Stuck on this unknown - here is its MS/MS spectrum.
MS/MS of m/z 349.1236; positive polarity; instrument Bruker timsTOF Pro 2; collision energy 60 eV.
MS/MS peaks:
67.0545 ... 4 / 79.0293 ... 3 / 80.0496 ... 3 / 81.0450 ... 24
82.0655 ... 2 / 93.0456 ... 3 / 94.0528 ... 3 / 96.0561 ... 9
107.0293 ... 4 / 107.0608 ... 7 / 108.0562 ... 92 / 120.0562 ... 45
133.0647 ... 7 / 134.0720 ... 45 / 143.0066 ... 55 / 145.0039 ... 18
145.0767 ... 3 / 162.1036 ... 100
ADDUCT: [M+H]+
NEUTRAL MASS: 348.1153
PRECURSOR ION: C17H19ClFN4O+
FRAGMENTS: 143.0066 C7H5ClF+; 108.0562 C5H6N3+; 107.0608 C6H7N2+; 96.0561 C4H6N3+; 81.0450 C4H5N2+
FORMULA: C17H18ClFN4O
SMILES: O=C(Cc1ccc(F)cc1Cl)NCC1CCCN1c1cccnn1
